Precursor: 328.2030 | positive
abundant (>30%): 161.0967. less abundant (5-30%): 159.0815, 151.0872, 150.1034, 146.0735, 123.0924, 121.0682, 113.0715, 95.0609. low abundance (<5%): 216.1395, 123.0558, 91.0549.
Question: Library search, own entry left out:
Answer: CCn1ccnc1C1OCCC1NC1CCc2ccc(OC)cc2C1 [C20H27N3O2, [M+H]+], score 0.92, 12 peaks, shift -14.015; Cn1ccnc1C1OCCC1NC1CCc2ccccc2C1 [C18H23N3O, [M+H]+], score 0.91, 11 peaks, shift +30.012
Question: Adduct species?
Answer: [M+H]+
Question: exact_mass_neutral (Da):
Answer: 327.1947
Question: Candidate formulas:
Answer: C11H27ClFN7O (+2.3 ppm), C10H27FN7O2P (+2.9 ppm), C19H25N3O2 (+3.2 ppm), C14H31FNO4P (-5.3 ppm); 27 CHNOPSFCl formulas within 10 ppm
Question: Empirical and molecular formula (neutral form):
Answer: C19H25N3O2
Question: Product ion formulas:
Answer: 161.0967 C11H13O+; 151.0872 C8H11N2O+; 123.0924 C7H11N2+
Question: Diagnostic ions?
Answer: 91.0549 = benzyl/tropylium
Question: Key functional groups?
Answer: methoxy, secondary amine, benzene ring, imidazole
Question: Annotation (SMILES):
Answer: COc1ccc2c(c1)CC(NC1CCOC1c1nccn1C)CC2
Question: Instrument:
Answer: Bruker timsTOF Pro 2
Question: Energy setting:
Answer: 40 eV
Question: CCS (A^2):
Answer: 174.8
